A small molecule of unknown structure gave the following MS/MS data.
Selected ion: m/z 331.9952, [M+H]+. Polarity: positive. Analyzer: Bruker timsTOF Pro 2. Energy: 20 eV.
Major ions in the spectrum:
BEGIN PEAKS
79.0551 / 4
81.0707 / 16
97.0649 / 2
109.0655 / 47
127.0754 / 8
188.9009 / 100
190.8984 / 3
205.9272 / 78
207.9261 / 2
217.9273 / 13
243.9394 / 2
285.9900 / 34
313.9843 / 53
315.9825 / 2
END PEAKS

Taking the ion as [M+H]+, the neutral mass is 331.9952 - 1.0073 = 330.9879 Da.
The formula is C12H14BrNO3S (+0.4 ppm, RDBE 6).
Breaking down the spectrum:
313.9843 C12H13BrNO2S+, loss of water (H2O)
285.9900 C11H13BrNOS+, loss of formic acid (or H2O + CO) (CH2O2)
217.9273 C6H5BrNOS+, loss of C6H10O2
205.9272 C5H5BrNOS+, loss of C7H10O2
188.9009 C5H2BrOS+, loss of C7H13NO2
127.0754 C7H11O2+, loss of C5H4BrNOS
109.0655 C7H9O+, loss of C5H6BrNO2S
81.0707 C6H9+, loss of C6H6BrNO3S
79.0551 C6H7+, loss of C6H8BrNO3S
Substructures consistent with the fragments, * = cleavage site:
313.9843 *C(=O)C(CNC(=O)c1cc(Br)cs1)CC1CC1
285.9900 *C(CNC(=O)c1cc(Br)cs1)CC1CC1
217.9273 *CNC(=O)c1cc(Br)cs1
205.9272 *NC(=O)c1cc(Br)cs1
Annotation: O=C(NCC(CC1CC1)C(=O)O)c1cc(Br)cs1, C12H14BrNO3S
